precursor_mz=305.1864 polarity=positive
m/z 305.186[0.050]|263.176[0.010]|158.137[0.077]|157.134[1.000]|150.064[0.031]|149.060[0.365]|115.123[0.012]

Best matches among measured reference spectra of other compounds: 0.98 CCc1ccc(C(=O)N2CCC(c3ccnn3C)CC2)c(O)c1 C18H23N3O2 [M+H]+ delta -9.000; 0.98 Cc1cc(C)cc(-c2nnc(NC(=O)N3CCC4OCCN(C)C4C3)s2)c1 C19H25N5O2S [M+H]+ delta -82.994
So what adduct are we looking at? [M+H]+
Formula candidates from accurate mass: C17H24N2O3 (+1.4 ppm), C15H26F2N2S (+2.1 ppm), C15H21FN6 (-6.7 ppm); 15 CHNOPSFCl formulas within 10 ppm
Molecular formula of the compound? C17H24N2O3
Assign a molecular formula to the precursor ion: C17H25N2O3+
Peak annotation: 157.134 C8H17N2O+, 149.060 C9H9O2+
Unsaturation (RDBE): 7
Assigned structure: CCc1ccc(C(=O)N(C)CC2CCN(C(C)=O)C2)c(O)c1
Which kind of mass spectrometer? Bruker timsTOF Pro 2
Energy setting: 20 eV
CCS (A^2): 172.9
